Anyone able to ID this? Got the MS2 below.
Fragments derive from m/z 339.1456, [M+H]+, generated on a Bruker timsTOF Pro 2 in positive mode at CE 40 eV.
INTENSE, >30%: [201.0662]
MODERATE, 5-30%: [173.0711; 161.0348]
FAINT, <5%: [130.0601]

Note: [M+H]+ assumed; M = 339.1456 - 1.0073 = 338.1383 Da.
56 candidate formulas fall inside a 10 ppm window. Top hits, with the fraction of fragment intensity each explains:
C11H18N10OS -0.7 ppm, 100%
C18H18N4O3 +1.3 ppm, 100%
C15H19FN4O4 -2.1 ppm, 100%
C13H19ClN8O +3.8 ppm, 100%
C12H19N8O2P +4.3 ppm, 100%
Tied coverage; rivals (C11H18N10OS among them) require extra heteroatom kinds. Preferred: C18H18N4O3, +1.3 ppm, RDBE 12.
Fragment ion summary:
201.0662 C11H9N2O2+, loss of C7H10N2O
173.0711 C10H9N2O+, loss of C8H10N2O2
161.0348 C8H5N2O2+, loss of C10H14N2O
Each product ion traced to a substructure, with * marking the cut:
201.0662 *C(=O)c1ccc2c(c1)[nH]c(=O)n2C1CC1
173.0711 *c1ccc2c(c1)[nH]c(=O)n2C1CC1
161.0348 *C(=O)c1ccc2c(c1)[nH]c(=O)n2*
The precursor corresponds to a C18H18N4O3 species with structure CN(Cc1cccc(=O)[nH]1)C(=O)c1ccc2c(c1)[nH]c(=O)n2C1CC1.
